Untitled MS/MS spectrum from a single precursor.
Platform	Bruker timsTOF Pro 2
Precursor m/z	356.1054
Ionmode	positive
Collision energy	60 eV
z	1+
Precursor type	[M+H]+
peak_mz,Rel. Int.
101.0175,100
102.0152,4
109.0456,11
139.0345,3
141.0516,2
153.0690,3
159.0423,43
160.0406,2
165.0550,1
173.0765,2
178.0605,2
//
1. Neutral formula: C16H16F3N3OS
2. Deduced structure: Cc1nnsc1C(=O)NC1CCCC1c1ccccc1C(F)(F)F
